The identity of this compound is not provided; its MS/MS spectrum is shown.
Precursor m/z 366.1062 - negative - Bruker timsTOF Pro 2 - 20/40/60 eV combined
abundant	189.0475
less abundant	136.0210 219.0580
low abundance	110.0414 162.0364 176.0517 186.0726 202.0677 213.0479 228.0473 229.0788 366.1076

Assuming [M-H]-, subtracting the adduct gives 366.1062 + 1.0073 = 367.1135 Da for the neutral.
How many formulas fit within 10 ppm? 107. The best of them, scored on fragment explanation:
C20H15F2N3O2 +0.7 ppm, 100%
C13H15F2N9S -1.2 ppm, 100%
C10H13F4N9O2 +1.8 ppm, 100%
C17H16F3N3O3 -2.5 ppm, 100%
Coverage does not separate C20H15F2N3O2 from C13H15F2N9S; the formula is C20H15F2N3O2 (+0.7 ppm, RDBE 14).
Working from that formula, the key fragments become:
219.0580 C11H8FN2O2-, loss of C9H6FN
189.0475 C10H6FN2O-, loss of C10H8FNO
Identification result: 1-(4-fluorophenyl)-N-[2-(3-fluorophenyl)cyclopropyl]-6-oxo-1,6-dihydropyridazine-3-carboxamide (C20H15F2N3O2) with SMILES O=C(NC1CC1c1cccc(F)c1)c1ccc(=O)n(-c2ccc(F)cc2)n1.
